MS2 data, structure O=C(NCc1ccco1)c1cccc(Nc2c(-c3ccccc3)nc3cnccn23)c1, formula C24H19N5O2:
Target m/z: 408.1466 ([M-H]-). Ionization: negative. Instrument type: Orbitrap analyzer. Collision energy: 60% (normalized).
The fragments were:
41.9980=53% CNO-
208.0744=88% C12H8N4-
209.0822=100% C12H9N4-
283.0979=41% C18H11N4-
284.1059=36%
285.1136=48% C18H13N4-
310.1086=26% C19H12N5-
328.1198=28% C19H14N5O-
